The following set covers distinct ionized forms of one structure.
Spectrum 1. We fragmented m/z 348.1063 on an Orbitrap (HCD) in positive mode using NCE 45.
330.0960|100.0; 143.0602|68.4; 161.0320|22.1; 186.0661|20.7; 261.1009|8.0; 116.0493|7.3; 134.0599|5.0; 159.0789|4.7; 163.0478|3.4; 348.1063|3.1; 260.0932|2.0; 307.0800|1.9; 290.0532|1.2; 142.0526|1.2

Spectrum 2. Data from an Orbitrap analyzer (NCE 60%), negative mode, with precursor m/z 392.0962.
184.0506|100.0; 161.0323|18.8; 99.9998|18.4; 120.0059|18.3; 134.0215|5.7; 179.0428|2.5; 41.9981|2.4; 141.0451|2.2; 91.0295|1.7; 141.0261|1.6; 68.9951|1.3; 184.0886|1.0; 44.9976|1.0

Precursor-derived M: 347.0990 from 348.1063 as [M+H]+, 347.0980 from 392.0962 as [M+HCOO]-.
Formula	C16H12F3N5O
Fragments	from the [M+HCOO]- precursor, 184.0506 C10H6N3O-; 161.0323 C6H4F3N2-
Smiles	Cc1nc(C(=O)Nc2cccc(-c3ccn[nH]3)c2)cc(C(F)(F)F)n1
